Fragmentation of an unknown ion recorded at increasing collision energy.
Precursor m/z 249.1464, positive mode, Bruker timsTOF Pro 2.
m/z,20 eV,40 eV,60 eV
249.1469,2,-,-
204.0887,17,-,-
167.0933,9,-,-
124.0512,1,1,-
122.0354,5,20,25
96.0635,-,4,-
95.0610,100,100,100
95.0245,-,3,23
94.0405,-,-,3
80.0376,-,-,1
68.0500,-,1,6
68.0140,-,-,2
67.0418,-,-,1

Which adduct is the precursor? [M+H]+
Suggest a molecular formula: C11H16N6O
Tentative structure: CN(C)C(=O)c1cn[nH]c1NCc1ccnn1C
